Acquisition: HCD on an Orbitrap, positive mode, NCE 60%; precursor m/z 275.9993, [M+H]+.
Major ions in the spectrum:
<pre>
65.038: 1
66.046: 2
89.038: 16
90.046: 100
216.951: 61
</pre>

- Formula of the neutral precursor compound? C8H10IN3
- So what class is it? Benzenoids > Benzene and substituted derivatives > Halobenzenes
- Compound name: Iobenguane
- Best-matching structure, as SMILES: NC(N)=NCc1cccc(I)c1
